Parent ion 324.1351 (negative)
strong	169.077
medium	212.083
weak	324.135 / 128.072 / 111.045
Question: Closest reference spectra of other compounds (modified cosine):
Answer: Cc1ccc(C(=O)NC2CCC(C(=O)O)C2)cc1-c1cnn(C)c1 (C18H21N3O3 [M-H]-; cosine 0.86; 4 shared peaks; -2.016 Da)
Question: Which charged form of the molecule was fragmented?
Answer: [M-H]-
Question: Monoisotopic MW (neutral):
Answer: 325.1426
Question: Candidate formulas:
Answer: C18H19N3O3 (-0.8 ppm), C11H25ClN5O2P (-3.3 ppm), C12H24ClN3O5 (+5.9 ppm), C15H29Cl2NS (+8.0 ppm), C9H24N7O2PS (-8.0 ppm); 38 CHNOPSFCl formulas within 10 ppm
Question: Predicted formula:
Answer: C18H19N3O3
Question: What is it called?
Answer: rac-(1R,2S)-2-(4-methyl-2-phenylpyrimidine-5-amido)cyclopentane-1-carboxylic acid
Question: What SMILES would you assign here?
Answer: Cc1nc(-c2ccccc2)ncc1C(=O)NC1CCCC1C(=O)O
Question: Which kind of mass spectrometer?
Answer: Bruker timsTOF Pro 2
Question: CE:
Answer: 40 eV
Question: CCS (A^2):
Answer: 184.4
